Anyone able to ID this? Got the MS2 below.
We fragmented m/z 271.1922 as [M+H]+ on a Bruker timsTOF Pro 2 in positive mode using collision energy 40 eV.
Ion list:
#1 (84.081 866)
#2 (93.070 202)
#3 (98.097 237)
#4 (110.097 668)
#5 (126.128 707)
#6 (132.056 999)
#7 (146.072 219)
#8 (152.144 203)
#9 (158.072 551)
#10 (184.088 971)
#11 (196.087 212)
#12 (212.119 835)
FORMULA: C16H22N4
SMILES: N1(C(C)C)C2CCC1CN(c1ccc(C#N)cn1)CC2
NAME: 6-[9-(propan-2-yl)-3,9-diazabicyclo[4.2.1]nonan-3-yl]pyridine-3-carbonitrile
